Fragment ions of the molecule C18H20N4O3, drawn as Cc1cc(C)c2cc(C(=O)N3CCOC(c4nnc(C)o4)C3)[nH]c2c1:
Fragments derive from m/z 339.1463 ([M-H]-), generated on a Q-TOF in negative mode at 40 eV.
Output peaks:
83.025 = 17 "C3H3N2O-"
125.036 = 5 "C5H5N2O2-"
143.075 = 9 "C10H9N-"
144.082 = 100 "C10H10N-"
169.078 = 5 "C11H9N2-"
188.072 = 3
209.109 = 13 "C14H13N2-"
213.104 = 10 "C13H13N2O-"
227.119 = 6 "C14H15N2O-"
